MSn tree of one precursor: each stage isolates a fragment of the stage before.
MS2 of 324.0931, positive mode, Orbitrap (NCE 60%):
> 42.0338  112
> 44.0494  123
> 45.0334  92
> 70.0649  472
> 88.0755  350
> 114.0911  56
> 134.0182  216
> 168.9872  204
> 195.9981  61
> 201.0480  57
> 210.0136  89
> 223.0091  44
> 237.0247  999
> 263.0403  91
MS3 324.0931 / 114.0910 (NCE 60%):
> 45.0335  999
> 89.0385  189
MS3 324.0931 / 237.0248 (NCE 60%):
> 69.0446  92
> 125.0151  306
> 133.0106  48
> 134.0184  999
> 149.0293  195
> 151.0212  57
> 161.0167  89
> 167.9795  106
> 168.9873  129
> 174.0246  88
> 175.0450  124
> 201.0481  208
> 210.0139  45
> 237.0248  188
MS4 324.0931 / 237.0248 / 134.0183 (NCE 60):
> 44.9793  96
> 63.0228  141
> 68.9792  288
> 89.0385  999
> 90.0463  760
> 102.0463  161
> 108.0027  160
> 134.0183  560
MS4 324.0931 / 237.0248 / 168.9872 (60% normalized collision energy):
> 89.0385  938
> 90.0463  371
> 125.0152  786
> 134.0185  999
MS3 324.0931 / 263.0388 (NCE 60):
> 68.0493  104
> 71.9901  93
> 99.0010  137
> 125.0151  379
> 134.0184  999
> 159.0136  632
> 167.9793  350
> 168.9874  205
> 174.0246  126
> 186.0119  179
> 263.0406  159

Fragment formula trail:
C15H19ClN3OS+, minus C9H7ClN2S gives C6H12NO+
C15H19ClN3OS+, minus C4H9NO gives C11H10ClN2S+
C15H19ClN3OS+, minus C2H7NO gives C13H12ClN2S+
- What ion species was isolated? [M+H]+
- Give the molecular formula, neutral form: C15H18ClN3OS
- Connectivity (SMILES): OCCN1CCN(c2nc(-c3ccc(Cl)cc3)cs2)CC1
- Identify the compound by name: 2-{4-[4-(4-chlorophenyl)-1,3-thiazol-2-yl]-1-piperazinyl}ethanol
